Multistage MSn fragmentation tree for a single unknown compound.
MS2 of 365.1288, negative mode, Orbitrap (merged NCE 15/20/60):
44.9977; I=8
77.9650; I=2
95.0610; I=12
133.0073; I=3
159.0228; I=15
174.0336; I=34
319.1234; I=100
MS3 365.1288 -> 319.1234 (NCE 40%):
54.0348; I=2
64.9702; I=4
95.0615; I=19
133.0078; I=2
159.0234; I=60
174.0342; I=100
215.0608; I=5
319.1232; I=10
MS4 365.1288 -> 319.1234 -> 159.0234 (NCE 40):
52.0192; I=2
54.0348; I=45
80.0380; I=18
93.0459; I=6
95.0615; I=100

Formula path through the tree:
C16H21N4O4S- -(CH2O2)-> C15H19N4O2S- -(C10H12N2)-> C5H7N2O2S-
Question: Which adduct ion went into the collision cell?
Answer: [M+HCOO]-
Question: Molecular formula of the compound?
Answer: C15H20N4O2S
Question: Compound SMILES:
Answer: Cc1nn(C)cc1S(=O)(=O)NCC1Cc2ccccc2CN1
